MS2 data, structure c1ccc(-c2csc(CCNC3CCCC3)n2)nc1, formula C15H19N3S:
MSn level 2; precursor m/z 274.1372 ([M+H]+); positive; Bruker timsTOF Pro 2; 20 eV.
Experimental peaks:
98.0974 12
177.0489 100
179.0457 7
274.1367 5
